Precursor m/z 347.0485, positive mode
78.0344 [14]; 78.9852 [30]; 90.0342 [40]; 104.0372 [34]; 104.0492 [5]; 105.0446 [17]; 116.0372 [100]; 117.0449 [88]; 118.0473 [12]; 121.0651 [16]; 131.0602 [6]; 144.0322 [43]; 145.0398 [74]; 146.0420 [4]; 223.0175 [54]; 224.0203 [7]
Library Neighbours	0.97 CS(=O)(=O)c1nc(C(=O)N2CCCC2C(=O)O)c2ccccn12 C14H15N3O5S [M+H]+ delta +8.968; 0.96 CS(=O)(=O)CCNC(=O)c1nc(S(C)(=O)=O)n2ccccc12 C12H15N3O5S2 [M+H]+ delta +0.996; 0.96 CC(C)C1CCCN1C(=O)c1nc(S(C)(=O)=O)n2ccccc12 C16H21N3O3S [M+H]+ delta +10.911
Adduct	[M+H]+
Candidate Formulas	C11H14N4O5S2 (+1.9 ppm), C12H12F5O4P (+5.5 ppm), C9H8F6N6S (-6.7 ppm); 133 CHNOPSFCl formulas within 10 ppm
Formula	C11H14N4O5S2
Smiles	CS(=O)(=O)c1nc(C(=O)NCCS(N)(=O)=O)c2ccccn12
Instrument	Bruker timsTOF Pro 2
Collision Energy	60 eV
Ccs	176.9
